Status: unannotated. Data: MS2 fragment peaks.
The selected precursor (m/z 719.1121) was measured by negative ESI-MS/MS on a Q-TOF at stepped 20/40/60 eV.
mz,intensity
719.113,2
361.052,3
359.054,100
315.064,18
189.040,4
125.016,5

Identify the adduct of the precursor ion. [2M-H]-. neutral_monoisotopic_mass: 360.0601. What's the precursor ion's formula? C28H23Cl2F6N8O4-. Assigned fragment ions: 125.016 C7H6Cl-. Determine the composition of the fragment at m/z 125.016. C7H6Cl-. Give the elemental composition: C14H12ClF3N4O2. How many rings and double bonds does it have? 9. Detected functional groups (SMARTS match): carboxylic acid, tertiary amine, benzene ring, trifluoromethyl, aryl chloride. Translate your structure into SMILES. O=C(O)c1ccc(Cl)c(CN2CCn3c(nnc3C(F)(F)F)C2)c1.
